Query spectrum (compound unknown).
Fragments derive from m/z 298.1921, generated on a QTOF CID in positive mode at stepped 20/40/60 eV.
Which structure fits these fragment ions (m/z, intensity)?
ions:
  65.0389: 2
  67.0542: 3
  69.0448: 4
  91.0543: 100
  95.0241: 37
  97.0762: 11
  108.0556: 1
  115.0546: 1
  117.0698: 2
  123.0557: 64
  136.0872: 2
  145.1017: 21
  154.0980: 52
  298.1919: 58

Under [M+H]+, neutral M equals 298.1921 - 1.0073 = 297.1848 Da.
Got 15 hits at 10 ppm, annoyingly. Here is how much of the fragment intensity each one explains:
C15H24FN3O2 -1.5 ppm, 100%
C18H23N3O +2.4 ppm, 99%
C11H20FN9 +7.6 ppm, 49%
C15H27N3OS -9.0 ppm, 99%
Tied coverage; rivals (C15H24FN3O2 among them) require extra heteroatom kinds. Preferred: C18H23N3O, +2.4 ppm, RDBE 9.
Main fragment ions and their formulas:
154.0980 C7H12N3O+, loss of C11H12
145.1017 C11H13+, loss of C7H11N3O
123.0557 C6H7N2O+, loss of C12H17N
97.0762 C5H9N2+, loss of C13H15NO
95.0241 C4H3N2O+, loss of C14H21N
91.0543 C7H7+, loss of C11H17N3O; benzyl/tropylium
69.0448 C3H5N2+, loss of C15H19NO
Putative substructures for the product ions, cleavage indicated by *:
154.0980 *N(C)C(=O)c1cnn(CC)c1
145.1017 *C1CCCC1c1ccccc1
123.0557 *C(=O)c1cnn(CC)c1
97.0762 *c1cnn(CC)c1
On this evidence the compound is 1-ethyl-N-methyl-N-(2-phenylcyclopentyl)-1H-pyrazole-4-carboxamide (C18H23N3O), SMILES CCn1cc(C(=O)N(C)C2CCCC2c2ccccc2)cn1.
Remember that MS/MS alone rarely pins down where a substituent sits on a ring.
